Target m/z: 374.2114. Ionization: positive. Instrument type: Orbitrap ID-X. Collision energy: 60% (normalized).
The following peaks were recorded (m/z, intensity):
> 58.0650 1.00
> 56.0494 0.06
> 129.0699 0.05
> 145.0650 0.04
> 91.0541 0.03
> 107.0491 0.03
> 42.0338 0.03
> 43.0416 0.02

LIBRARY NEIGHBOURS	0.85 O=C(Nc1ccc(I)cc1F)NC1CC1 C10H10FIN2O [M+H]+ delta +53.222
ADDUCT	[M+H]+
CANDIDATE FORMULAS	C25H27NO2 (-0.1 ppm), C16H29FN5O2P (-0.4 ppm), C17H29ClFN5O (-0.9 ppm), C20H30F3NS (-2.6 ppm); 24 CHNOPSFCl formulas within 5 ppm
FORMULA	C25H27NO2
NP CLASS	Shikimates and Phenylpropanoids / Flavonoids / Chalcones
SMILES	CCC(=C(c1ccc(O)cc1)c1ccc(OCCNC)cc1)c1ccccc1
NAME	Endoxifen
